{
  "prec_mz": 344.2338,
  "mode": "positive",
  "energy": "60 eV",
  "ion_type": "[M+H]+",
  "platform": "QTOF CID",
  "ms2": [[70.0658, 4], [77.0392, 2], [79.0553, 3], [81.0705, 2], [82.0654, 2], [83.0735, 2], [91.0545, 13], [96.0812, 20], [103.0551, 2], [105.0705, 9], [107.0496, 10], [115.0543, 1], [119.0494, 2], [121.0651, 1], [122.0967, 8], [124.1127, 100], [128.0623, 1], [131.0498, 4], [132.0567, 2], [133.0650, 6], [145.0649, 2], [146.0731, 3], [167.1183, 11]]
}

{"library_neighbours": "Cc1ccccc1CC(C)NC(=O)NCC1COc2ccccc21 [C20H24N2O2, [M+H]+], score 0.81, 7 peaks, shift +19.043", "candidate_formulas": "C12H31ClFN7O (+0.8 ppm), C15H32F3N3S (-1.1 ppm), C20H29N3O2 (+1.6 ppm); 21 CHNOPSFCl formulas within 10 ppm", "formula": "C20H29N3O2", "fragments": "167.1183 C9H15N2O+; 133.0650 C9H9O+; 124.1127 C8H14N+; 122.0967 C8H12N+; 107.0496 C7H7O+; 105.0705 C8H9+; 96.0812 C6H10N+; 91.0545 C7H7+", "smiles": "O=C(NCc1ccccc1OC1CCC1)NC1CCN2CCCC2C1", "name": "1-[(2-cyclobutoxyphenyl)methyl]-3-(octahydroindolizin-7-yl)urea"}
